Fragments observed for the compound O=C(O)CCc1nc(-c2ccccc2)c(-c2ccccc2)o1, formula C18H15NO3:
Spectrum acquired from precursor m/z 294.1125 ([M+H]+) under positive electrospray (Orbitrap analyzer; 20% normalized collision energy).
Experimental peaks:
103.054:12 206.097:7[C15H12N+] 234.092:23[C16H12NO+] 276.103:100[C18H14NO2+] 294.114:82[C18H16NO3+]
